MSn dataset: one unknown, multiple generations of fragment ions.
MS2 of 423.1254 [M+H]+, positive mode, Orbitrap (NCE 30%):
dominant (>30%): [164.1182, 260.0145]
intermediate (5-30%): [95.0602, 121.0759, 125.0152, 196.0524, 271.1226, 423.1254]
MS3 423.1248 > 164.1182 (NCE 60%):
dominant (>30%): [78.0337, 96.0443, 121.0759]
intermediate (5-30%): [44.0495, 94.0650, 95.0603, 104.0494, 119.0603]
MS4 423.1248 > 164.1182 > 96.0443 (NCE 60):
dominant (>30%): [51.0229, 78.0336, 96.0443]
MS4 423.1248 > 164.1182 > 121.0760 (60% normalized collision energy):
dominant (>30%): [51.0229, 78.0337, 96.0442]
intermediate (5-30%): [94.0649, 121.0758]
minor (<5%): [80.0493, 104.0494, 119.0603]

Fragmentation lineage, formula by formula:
C19H24ClN4O3S+ -(C10H10ClNO3S)-> C9H14N3+ -(C2H5N)-> C7H9N2+
{"formula": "C19H23ClN4O3S", "smiles": "O=C(Cc1ccccc1Cl)NCCS(=O)(=O)N1CCN(c2ccccn2)CC1"}
